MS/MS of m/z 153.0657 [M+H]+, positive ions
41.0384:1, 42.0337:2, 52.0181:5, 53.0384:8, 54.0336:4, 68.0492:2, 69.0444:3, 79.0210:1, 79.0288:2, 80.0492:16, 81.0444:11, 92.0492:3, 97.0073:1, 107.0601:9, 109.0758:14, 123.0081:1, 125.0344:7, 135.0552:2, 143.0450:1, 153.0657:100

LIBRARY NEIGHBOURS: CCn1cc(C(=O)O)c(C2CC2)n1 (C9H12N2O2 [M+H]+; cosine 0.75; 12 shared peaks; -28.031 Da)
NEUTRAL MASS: 152.0586
FORMULA: C7H8N2O2
FRAGMENTS: 109.0758 C6H9N2+; 107.0601 C6H7N2+; 81.0444 C4H5N2+
NEUTRAL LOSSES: CO2 (carbon dioxide) to 109.0758; CH2O2 (formic acid (or H2O + CO)) to 107.0601
RDBE: 5
SMILES: O=C(O)c1cnc2n1CCC2
INSTRUMENT: Orbitrap ID-X, MSn scans merged into one pseudo-MS2
COLLISION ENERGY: merged NCE 20/40/60
